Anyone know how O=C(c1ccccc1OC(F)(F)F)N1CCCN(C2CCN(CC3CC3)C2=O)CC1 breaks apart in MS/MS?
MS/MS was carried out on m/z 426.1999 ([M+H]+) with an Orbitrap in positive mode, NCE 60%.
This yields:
strong, over 30%	189.0157 [C8H4F3O2+]
medium, 5 to 30%	123.0240 [C7H4FO+], 84.0807 [C5H10N+], 258.0737 [C12H11F3NO2+], 55.0542 [C4H7+], 246.0737 [C11H11F3NO2+], 56.0494 [C3H6N+]
weak, up to 5%	123.0349
